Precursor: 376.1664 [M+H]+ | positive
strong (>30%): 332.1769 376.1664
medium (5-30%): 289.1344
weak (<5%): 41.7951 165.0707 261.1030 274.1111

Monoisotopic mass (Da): 375.1594
Possible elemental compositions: C19H22FN3O4 (-0.8 ppm), C10H24F2N7O4P (-1.1 ppm), C14H31ClNO6P (+3.7 ppm); 43 CHNOPSFCl formulas within 5 ppm
State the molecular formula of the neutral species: C19H22FN3O4
Class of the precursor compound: Organoheterocyclic compounds > Quinolines and derivatives > Quinoline carboxylic acids
Compound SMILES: N1(c2c(F)cc3c(=O)c(C(=O)O)cn(C4CC4)c3c2OC)CCNC(C)C1
Which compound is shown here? Gatifloxacin
Instrument: Orbitrap ID-X
Energy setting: 20% (normalized)
